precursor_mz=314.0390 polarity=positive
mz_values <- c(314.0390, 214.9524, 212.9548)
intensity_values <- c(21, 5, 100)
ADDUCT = [M+H]+
FORMULA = C13H16BrNO3
SMILES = COc1ccc(Br)c(C(=O)N2CCOC(C)C2)c1
INSTRUMENT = Bruker timsTOF Pro 2
COLLISION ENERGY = 20 eV
CCS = 158.5
